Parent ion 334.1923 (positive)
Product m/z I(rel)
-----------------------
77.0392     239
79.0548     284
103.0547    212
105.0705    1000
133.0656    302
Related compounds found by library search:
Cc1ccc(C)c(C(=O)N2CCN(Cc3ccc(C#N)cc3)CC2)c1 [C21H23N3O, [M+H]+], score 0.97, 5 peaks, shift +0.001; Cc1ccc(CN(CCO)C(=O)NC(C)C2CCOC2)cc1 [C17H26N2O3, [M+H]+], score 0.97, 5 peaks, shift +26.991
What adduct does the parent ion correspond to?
[M+H]+
What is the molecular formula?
C21H23N3O
Give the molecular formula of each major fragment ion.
133.0656 C9H9O+, 105.0705 C8H9+, 103.0547 C8H7+, 77.0392 C6H5+
What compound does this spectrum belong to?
2-[1-(2,4-dimethylbenzoyl)piperidin-4-yl]-1H-1,3-benzodiazole
What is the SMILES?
Cc1ccc(C(=O)N2CCC(c3nc4ccccc4[nH]3)CC2)c(C)c1
Which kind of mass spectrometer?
Bruker timsTOF Pro 2
Energy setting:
60 eV
Collision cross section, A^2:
181.2
